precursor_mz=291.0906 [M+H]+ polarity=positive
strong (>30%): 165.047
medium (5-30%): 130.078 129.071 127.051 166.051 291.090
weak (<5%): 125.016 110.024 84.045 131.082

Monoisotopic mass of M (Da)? 290.0822
Candidate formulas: C12H16ClFN2O3 (-0.1 ppm), C15H15ClN2O2 (+3.9 ppm), C13H11FN4O3 (+6.2 ppm), C12H16ClF5 (-9.5 ppm); 47 CHNOPSFCl formulas within 10 ppm
Based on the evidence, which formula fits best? C15H15ClN2O2
For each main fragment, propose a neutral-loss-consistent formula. 165.047 C10H10Cl+, 130.078 C10H10+, 129.071 C10H9+
Proposed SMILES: Cc1cnc(C(=O)NC2CC(c3ccc(Cl)cc3)C2)o1
Instrument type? Bruker timsTOF Pro 2
CE: 20 eV
Collision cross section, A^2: 178.4
